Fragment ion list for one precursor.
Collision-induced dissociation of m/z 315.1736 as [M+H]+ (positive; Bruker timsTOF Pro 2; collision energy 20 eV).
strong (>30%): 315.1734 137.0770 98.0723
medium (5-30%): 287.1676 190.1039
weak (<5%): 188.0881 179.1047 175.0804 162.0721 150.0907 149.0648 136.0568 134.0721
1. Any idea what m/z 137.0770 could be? C9H10F+
2. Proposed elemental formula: C16H19FN6
3. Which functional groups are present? benzene ring, aryl fluoride
4. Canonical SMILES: Cc1nc(C)n(Cc2cn(C(C)c3ccc(F)cc3C)nn2)n1
